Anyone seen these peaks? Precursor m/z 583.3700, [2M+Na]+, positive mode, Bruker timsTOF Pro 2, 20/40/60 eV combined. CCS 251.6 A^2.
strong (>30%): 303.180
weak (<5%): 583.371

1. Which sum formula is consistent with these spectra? C14H24N4O2
2. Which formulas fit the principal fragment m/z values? 303.180 C14H24N4NaO2+
